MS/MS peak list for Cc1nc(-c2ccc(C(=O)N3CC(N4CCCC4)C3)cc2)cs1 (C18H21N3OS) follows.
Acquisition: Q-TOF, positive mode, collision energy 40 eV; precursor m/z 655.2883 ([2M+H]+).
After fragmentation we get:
mz,intensity,formula
110.097,38,C7H12N+
126.116,2,C7H14N2+
202.033,28,C11H8NOS+
285.107,4,C16H17N2OS+
328.148,100,C18H22N3OS+
CCS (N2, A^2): 263.2
